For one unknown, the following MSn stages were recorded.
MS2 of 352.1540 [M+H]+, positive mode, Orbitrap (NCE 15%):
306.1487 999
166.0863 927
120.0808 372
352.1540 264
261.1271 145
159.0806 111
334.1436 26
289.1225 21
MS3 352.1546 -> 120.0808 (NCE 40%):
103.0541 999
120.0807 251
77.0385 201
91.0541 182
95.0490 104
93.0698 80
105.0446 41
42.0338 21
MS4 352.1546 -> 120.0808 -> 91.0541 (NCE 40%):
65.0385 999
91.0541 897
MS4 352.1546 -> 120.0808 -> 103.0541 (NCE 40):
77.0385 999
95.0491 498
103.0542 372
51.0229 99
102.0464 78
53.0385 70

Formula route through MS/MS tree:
C21H22NO4+ -(C13H12O4)-> C8H10N+ -(CH3N)-> C7H7+
C21H22NO4+ -(C13H12O4)-> C8H10N+ -(H3N)-> C8H7+
1. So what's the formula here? C21H21NO4
2. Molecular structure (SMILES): O=C(Cc1coc2cc(C)c(C)cc12)NC(Cc1ccccc1)C(=O)O
